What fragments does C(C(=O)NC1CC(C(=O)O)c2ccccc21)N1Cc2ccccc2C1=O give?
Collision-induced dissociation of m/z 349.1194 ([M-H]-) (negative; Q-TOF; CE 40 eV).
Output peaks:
strong (>30%): 115.0552 [C9H7-] 130.0667 [C9H8N-] 144.0457 [C9H6NO-] 146.0616 [C9H8NO-] 189.0665 [C10H9N2O2-]
medium (5-30%): 91.0552 [C7H7-] 128.0501 [C9H6N-] 132.0449 [C8H6NO-] 174.0931 [C11H12NO-] 305.1300 [C19H17N2O2-]
weak (<5%): 77.0405 [C6H5-] 131.0395 [C8H5NO-]
CCS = 180.9
